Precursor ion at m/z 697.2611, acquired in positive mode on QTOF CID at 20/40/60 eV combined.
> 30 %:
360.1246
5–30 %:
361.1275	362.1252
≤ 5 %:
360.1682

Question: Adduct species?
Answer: [2M+Na]+
Question: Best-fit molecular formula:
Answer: C18H19N5S
Question: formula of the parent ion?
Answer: C36H38N10NaS2+
Question: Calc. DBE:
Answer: 12
